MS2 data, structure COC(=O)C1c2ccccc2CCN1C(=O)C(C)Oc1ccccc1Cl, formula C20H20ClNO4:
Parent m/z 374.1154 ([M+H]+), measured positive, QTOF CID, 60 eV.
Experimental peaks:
[75.0231, 68] = C6H3+, [91.0544, 527] = C7H7+, [105.0702, 146] = C8H9+, [111.0000, 288] = C6H4Cl+, [117.0578, 102] = C8H7N+, [119.0499, 85] = C8H7O+, [120.0576, 172], [127.0317, 69] = C7H8Cl+, [130.0658, 194] = C9H8N+, [132.0814, 1000] = C9H10N+, [155.0269, 133] = C8H8ClO+
Ion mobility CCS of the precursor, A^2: 183.6
